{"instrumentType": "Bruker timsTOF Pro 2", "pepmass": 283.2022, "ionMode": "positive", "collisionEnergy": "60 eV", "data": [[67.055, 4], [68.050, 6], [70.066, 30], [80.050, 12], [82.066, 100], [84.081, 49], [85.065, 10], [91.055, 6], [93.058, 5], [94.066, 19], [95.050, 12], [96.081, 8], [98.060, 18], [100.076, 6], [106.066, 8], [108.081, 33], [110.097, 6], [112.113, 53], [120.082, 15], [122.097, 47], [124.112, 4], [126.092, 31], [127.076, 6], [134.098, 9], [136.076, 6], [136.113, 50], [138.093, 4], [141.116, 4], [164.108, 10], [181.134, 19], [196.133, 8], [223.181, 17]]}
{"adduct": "[M+H]+", "formula": "C15H26N2O3", "smiles": "COC(=O)C1(C)CCCN1C1CCCN(C(C)C)C1=O"}
